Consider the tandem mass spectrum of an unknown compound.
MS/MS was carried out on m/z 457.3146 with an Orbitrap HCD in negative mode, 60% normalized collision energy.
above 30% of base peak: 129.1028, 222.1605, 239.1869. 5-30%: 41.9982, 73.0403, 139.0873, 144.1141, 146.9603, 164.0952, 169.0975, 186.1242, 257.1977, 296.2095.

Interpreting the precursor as [M-H]- gives M = 457.3146 + 1.0073, i.e. 458.3219 Da.
formula_candidates=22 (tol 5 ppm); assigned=C21H42N6O5; error=+0.5 ppm; rdbe=4
Annotated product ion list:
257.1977 C12H25N4O2-, loss of C9H16N2O3
239.1869 C12H23N4O-, loss of C9H18N2O4
222.1605 C12H20N3O-, loss of C9H21N3O4
186.1242 C8H16N3O2-, loss of C13H25N3O3
139.0873 C7H11N2O-, loss of C14H30N4O4
129.1028 C6H13N2O-, loss of C15H28N4O4
41.9982 CNO-, loss of C20H41N5O4; cyanate
Which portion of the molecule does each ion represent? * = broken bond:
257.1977 *NC(CCCCN)C(=O)NC(CC(C)C)C(N)=O
139.0873 *C(*)NC(=O)C(N)CC(C)C
Formula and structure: C21H42N6O5; C(=O)(NC(CO)C(=O)NC(CCCCN)C(=O)NC(CC(C)C)C(N)=O)C(N)CC(C)C
